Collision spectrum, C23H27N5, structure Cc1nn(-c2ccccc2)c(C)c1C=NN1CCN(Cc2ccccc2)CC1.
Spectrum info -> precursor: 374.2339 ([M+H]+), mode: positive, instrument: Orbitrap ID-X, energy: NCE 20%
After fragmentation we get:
**strong** 175.123
**medium** 72.081 / 132.081 / 146.097 / 176.131 / 177.139 / 185.108 / 374.234
**weak** 91.054 / 134.097
